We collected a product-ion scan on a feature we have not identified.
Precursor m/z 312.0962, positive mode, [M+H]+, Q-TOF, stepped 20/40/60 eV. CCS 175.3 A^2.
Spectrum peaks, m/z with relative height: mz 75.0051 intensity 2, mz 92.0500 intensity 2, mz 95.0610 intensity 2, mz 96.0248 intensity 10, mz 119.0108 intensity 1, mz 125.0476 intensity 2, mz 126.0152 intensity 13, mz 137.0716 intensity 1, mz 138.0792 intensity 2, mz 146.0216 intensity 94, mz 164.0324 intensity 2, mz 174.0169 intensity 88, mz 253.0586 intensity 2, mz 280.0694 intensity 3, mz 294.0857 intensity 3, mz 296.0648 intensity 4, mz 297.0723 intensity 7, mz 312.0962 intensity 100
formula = C14H12F3N3O2
rdbe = 9
smiles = COc1ncc(C)cc1NC(=O)c1ccc(C(F)(F)F)nc1
